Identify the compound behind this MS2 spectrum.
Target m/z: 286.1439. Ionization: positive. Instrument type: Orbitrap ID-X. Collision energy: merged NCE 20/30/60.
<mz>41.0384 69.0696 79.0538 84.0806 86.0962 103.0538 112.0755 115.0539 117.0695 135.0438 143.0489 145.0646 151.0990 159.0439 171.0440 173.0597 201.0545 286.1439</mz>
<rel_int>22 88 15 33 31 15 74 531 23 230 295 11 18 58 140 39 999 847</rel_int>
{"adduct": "[M+H]+", "formula": "C17H19NO3", "smiles": "O=C(C=CC=Cc1ccc2c(c1)OCO2)N1CCCCC1", "name": "piperine", "main_family": "Piperaceae"}
